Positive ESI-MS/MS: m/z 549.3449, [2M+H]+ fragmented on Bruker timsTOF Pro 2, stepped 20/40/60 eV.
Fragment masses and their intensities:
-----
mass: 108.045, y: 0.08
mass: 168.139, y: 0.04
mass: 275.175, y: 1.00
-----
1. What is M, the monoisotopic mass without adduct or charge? 274.1681
2. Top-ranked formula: C16H22N2O2
3. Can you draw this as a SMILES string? CC1(C)CN(C(=O)c2cccnc2)CC2(CCCC2)O1
